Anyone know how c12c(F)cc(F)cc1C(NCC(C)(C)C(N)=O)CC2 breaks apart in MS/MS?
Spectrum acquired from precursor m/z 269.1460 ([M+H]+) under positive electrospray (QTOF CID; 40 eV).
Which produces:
#ProductMz  intensity  Ion
153.0516  1.00  C9H7F2+
100.0761  0.33  C5H10NO+
133.0452  0.25  C9H6F+
127.0358  0.14  C7H5F2+
72.0812  0.12  C4H10N+
151.0361  0.09  C9H5F2+
CCS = 161.4
